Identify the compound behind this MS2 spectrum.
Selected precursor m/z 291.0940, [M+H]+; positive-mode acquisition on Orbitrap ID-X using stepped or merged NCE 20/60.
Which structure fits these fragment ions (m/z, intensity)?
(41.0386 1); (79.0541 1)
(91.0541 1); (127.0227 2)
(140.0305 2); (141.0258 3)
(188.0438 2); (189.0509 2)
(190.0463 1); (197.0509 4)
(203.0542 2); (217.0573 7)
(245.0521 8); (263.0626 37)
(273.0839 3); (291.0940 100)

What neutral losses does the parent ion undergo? C2H4 (ethylene) to 263.0626; C3H6O2 (C3H6O2 (methyl acetate or propionic acid)) to 217.0573. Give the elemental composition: C15H12F2N2O2. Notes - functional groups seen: carboxylic acid; benzene ring; pyrazole; aryl fluoride. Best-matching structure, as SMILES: c1c(F)ccc(-n2nc(C(=O)O)c3c2C2CCC3C2)c1F.
